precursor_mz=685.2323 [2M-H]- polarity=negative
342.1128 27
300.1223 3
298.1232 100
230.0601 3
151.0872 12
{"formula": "C14H21N3O5S", "groups": "carboxylic acid, sulfonamide, piperidine, pyrazole", "smiles": "O=C(O)C1CCCN(S(=O)(=O)c2cnn(C3CCOCC3)c2)C1", "instrument": "Bruker timsTOF Pro 2", "collision_energy": "60 eV", "ccs": "245.4"}
